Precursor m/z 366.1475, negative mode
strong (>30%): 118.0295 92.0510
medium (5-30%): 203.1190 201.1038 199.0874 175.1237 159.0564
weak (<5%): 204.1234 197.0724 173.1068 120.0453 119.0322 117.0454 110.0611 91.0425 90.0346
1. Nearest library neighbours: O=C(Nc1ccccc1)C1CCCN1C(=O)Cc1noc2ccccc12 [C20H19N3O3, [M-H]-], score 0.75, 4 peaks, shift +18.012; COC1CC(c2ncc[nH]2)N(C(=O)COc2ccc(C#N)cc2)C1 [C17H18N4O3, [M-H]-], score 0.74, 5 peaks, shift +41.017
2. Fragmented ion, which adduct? [M-H]-
3. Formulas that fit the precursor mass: C11H26N7O3PS (-2.1 ppm), C14H26ClF4NO3 (+2.8 ppm), C20H21N3O4 (+4.3 ppm), C21H22FN3S (+8.0 ppm), C16H30ClNO4S (-9.9 ppm); 75 CHNOPSFCl formulas within 10 ppm
4. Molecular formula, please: C20H21N3O4
5. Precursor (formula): C20H20N3O4-
6. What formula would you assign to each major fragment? 203.1190 C12H15N2O-, 199.0874 C12H11N2O-, 175.1237 C11H15N2-, 118.0295 C7H4NO-, 92.0510 C6H6N-
7. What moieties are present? carboxylic acid, amide, benzene ring, pyridine, piperidine
8. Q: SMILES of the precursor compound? O=C(Cc1cccnc1)Nc1cccc(C(=O)N2CCCCC2C(=O)O)c1
9. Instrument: Bruker timsTOF Pro 2
10. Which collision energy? 60 eV
11. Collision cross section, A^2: 187.0
